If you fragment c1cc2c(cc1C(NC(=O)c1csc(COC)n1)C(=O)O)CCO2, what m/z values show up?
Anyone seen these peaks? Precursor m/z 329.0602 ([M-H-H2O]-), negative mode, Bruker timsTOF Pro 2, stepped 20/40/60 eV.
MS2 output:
{98.007 [1.00] = C4H4NS- | 70.996 [0.93] | 230.044 [0.37] | 329.058 [0.36] = C16H13N2O4S- | 84.990 [0.09] | 161.023 [0.04] = C9H5O3- | 161.020 [0.02]}
Collision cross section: 173.6
